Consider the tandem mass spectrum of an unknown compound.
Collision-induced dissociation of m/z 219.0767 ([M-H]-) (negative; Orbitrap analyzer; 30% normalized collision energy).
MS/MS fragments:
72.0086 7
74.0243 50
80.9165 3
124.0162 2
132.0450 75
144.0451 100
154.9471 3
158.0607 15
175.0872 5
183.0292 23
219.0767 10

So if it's [M-H]-, the molecule itself is 219.0767 + 1.0073 = 220.0840 Da.
5 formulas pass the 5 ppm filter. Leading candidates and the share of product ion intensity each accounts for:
C6H13ClN6O +0.2 ppm, 0%
C6H12F4N2O2 +2.2 ppm, 18%
C9H14F2N2S -2.7 ppm, 1%
C11H12N2O3 -3.7 ppm, 90%
C11H15ClF2 +4.3 ppm, 0%
We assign C11H12N2O3, which fits the MS/MS peaks best (-3.7 ppm; RDBE = 7).
Identify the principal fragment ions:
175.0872 C10H11N2O-, loss of carbon dioxide (CO2)
158.0607 C10H8NO-, loss of CH3NO2
144.0451 C9H6NO-, loss of glycine (C2H5NO2)
132.0450 C8H6NO-, loss of C3H5NO2
74.0243 C2H4NO2-, loss of C9H7NO; glycinate
72.0086 C2H2NO2-, loss of C9H9NO
What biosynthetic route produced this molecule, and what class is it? Amino acids and Peptides / Small peptides
Where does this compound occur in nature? Homo sapiens
Which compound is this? 5-hydroxy-L-tryptophan, C11H12N2O3, SMILES NC(Cc1c[nH]c2ccc(O)cc12)C(=O)O.
Isomeric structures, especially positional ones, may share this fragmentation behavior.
